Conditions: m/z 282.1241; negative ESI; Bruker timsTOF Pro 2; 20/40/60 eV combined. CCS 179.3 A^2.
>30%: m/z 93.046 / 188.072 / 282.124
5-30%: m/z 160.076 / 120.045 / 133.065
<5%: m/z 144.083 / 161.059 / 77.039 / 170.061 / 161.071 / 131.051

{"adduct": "[M-H]-", "candidate_formulas": "C16H17N3O2 (-2.5 ppm), C14H16F3N3 (+6.2 ppm), C15H22ClNO2 (-8.9 ppm); 20 CHNOPSFCl formulas within 10 ppm", "formula": "C16H17N3O2", "smiles": "O=C(CCCNC(=O)c1ccccc1)Nc1cccnc1", "name": "4-(phenylformamido)-N-(pyridin-3-yl)butanamide"}
